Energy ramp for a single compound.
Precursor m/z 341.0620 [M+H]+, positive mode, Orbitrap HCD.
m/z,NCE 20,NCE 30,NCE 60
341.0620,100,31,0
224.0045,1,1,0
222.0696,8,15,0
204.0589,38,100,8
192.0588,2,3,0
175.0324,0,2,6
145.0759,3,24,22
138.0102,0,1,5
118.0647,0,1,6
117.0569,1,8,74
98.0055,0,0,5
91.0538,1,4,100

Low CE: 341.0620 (C17H14ClN4S+) most intense. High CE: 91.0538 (C7H7+) most intense.
{"fragments": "117.0569 C8H7N+, 91.0538 C7H7+", "formula": "C17H13ClN4S", "smiles": "Clc1ccc(C2=CSc3nnc(Cc4ccccc4)n3N2)cc1"}
